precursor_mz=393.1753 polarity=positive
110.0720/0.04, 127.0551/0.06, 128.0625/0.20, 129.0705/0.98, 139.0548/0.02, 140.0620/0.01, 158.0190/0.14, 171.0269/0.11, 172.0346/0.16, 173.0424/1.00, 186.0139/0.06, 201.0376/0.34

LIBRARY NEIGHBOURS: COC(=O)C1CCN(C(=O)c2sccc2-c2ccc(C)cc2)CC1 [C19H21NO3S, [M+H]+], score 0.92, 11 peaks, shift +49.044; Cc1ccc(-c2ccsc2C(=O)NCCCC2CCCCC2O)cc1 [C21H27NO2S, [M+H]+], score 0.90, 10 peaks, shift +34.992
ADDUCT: [M+H]+
FORMULA: C22H24N4OS
FRAGMENTS: 201.0376 C12H9OS+; 173.0424 C11H9S+; 172.0346 C11H8S+; 171.0269 C11H7S+; 158.0190 C10H6S+
GROUPS: amide, benzene ring, piperidine, thiophene
SMILES: Cc1ccc(-c2ccsc2C(=O)N2CCC(N(C)c3cccnn3)CC2)cc1
INSTRUMENT: Bruker timsTOF Pro 2
COLLISION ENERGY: 60 eV
CCS: 191.2
